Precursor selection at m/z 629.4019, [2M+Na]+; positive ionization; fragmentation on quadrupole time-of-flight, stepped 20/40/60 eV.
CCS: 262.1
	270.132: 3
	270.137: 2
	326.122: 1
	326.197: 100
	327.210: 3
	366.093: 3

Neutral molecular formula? C16H25N5O. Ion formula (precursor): C32H50N10NaO2+. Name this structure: N-(1,3-di-tert-butyl-1H-pyrazol-5-yl)-2-(1H-pyrazol-1-yl)acetamide. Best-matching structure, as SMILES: CC(C)(C)c1cc(NC(=O)Cn2cccn2)n(C(C)(C)C)n1.
